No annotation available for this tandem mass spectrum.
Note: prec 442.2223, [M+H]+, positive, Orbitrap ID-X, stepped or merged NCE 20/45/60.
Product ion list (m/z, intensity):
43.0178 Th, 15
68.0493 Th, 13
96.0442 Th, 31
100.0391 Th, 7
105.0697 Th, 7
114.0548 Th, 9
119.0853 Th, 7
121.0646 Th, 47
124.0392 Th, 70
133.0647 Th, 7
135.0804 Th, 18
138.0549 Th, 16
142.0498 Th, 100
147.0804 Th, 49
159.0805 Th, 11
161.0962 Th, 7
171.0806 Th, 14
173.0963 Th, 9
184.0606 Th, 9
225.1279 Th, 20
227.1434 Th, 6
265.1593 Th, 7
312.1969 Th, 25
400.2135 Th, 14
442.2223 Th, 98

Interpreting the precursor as [M+H]+ gives M = 442.2223 - 1.0073, i.e. 441.2150 Da.
For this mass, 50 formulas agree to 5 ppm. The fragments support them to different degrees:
C25H31NO6 -0.3 ppm, 100%
C18H31N7O4S -1.8 ppm, 100%
C18H28FN7O5 +3.2 ppm, 100%
Result: C25H31NO6 (-0.3 ppm, RDBE 11). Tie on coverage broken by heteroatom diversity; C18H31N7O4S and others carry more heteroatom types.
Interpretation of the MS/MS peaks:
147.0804 C10H11O+, loss of C15H21NO5
142.0498 C6H8NO3+, loss of C19H24O3
124.0392 C6H6NO2+, loss of C19H26O4
121.0646 C8H9O+, loss of C17H23NO5
96.0442 C5H6NO+, loss of C20H26O5
Observed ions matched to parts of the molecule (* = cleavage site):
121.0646 *CC1=CC(=O)C=CC1(*)C
Top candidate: Deflazacort, C25H31NO6, SMILES CC(=O)OCC(=O)C12N=C(C)OC1CC1C3CCC4=CC(=O)C=CC4(C)C3C(O)CC12C
